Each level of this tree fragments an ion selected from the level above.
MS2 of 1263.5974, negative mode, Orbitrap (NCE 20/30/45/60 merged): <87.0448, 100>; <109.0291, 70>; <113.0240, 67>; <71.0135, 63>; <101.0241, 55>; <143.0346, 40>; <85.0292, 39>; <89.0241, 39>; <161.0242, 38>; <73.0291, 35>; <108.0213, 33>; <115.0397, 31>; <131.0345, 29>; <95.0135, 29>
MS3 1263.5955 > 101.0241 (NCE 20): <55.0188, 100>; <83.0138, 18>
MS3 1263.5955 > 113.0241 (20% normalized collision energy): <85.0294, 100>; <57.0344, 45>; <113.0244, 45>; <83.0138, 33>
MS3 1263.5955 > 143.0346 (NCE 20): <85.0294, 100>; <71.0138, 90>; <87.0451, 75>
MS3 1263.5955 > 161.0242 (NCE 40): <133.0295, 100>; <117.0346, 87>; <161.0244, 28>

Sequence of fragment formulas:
C60H95O28- -(C56H90O25)-> C4H5O3-
C60H95O28- -(C55H90O25)-> C5H5O3-
C60H95O28- -(C54H88O24)-> C6H7O4-
{"adduct": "[M-H]-", "formula": "C60H96O28", "smiles": "C1(O)C(OC2C(C)OC(OC3CCC4(C)C(CCC5(C)C4CC=C4C6CC(C)(C)C(OC(C)=O)C(OC(=O)C(C)C)C6(CO)C(O)C(O)C45C)C3(C)C)C(O)C2O)OC(C(=O)O)C(O)C1OC1OC(CO)C(O)C(O)C1OC1OC(CO)C(O)C(O)C1O"}
